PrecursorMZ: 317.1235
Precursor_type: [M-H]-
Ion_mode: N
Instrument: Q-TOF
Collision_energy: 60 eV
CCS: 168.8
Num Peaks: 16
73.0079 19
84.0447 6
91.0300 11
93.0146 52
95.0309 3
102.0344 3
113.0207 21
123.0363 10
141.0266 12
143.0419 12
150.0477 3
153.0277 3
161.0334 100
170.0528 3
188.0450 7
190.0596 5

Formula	C13H17F3N4O2
Smiles	NCC1CCC(C(=O)N2CCc3[nH]nc(C(F)(F)F)c3C2)O1
Name	1-[(2R,5S)-5-[3-(trifluoromethyl)-1H,4H,5H,6H,7H-pyrazolo[4,3-c]pyridine-5-carbonyl]oxolan-2-yl]methanamine
